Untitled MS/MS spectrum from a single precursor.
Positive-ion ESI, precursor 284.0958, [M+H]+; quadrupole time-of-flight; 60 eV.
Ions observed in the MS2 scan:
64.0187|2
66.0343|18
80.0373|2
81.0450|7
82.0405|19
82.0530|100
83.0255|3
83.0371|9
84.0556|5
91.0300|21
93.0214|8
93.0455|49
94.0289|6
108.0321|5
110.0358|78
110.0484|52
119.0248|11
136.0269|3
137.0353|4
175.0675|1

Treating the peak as [M+H]+ leaves a neutral of 284.0958 - 1.0073 = 283.0885 Da.
Accurate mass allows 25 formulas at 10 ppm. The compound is C11H11F2N5O2 (+1.6 ppm, 8 rings plus double bonds).
Fragment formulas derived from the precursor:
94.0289 C5H4NO+, loss of C6H8F2N4O
82.0530 C4H6N2+, loss of C7H6F2N3O2
82.0405 C3H4N3+, loss of C8H8F2N2O2
81.0450 C4H5N2+, loss of C7H7F2N3O2
66.0343 C4H4N+, loss of C7H8F2N4O2
Substructures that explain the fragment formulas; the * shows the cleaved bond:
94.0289 *Oc1cccc(*)n1
82.0405 *Nc1cn[nH]c1
Taken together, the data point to O=C(Nc1cn[nH]c1)Nc1cccc(OCC(F)F)n1 (C11H11F2N5O2).
